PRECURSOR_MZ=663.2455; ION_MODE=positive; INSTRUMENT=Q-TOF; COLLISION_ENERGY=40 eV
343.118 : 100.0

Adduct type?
[2M+Na]+
Anyone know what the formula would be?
C15H17FN4O3
